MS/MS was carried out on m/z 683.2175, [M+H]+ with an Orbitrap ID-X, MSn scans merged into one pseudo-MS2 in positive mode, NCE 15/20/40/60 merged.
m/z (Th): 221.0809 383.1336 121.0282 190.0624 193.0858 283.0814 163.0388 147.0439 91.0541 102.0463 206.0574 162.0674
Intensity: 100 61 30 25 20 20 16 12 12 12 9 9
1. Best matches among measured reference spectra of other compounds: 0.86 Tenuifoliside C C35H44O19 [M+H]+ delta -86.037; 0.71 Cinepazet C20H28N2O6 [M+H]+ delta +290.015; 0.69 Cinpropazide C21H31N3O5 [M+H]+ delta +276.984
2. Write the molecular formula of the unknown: C31H38O17
3. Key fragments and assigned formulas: 383.1336 C18H23O9+; 283.0814 C13H15O7+; 221.0809 C12H13O4+; 193.0858 C11H13O3+; 190.0624 C11H10O3+; 163.0388 C9H7O3+; 147.0439 C9H7O2+; 121.0282 C7H5O2+
4. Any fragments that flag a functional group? 163.0388 = caffeoyl acylium, 147.0439 = coumaroyl acylium, 91.0541 = benzyl/tropylium
5. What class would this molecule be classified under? Phenylpropanoids and polyketides > Cinnamic acids and derivatives > Hydroxycinnamic acids and derivatives
6. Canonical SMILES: COc1cc(C=CC(=O)OC2C(O)C(CO)OC2(CO)OC2OC(COC(=O)c3ccc(O)cc3)C(O)C(O)C2O)cc(OC)c1OC
7. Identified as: Tenuifoliside A
8. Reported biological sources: Polygala tenuifolia, Polygala sibirica
